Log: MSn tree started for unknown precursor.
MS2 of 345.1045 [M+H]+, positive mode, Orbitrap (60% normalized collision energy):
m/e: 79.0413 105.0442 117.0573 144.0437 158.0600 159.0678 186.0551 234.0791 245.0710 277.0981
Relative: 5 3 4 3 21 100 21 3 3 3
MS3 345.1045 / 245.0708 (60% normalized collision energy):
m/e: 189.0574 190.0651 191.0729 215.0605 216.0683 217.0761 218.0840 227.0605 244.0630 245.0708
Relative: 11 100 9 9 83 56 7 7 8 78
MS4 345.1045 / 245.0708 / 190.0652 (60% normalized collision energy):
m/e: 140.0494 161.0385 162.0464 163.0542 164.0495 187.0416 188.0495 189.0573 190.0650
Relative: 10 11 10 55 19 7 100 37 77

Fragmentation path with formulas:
C18H15F2N2O3+, minus C2H6F2O2 gives C16H9N2O+, minus C2HNO gives C14H8N+
- Which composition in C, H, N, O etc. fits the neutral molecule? C18H14F2N2O3
- Candidate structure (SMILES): C(F)(F)Oc1cccc(NC(=O)c2ccnc3ccc(OC)cc23)c1
